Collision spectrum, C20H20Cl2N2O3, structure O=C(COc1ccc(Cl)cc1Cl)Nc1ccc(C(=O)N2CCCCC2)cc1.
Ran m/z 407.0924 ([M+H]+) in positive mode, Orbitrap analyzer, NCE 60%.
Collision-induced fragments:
# Dominant (> 30 %)
160.039 [C9H6NO2+],245.129 [C14H17N2O2+]
# Intermediate (5–30 %)
69.070 [C5H9+],84.081 [C5H10N+],105.057 [C7H7N+],112.076 [C6H10NO+],118.041,120.044 [C7H6NO+],133.052,204.126 [C12H16N2O+]
# Minor (≤ 5 %)
119.037,121.028,132.044 [C8H6NO+],161.047,203.130,322.003 [C15H10Cl2NO3+]
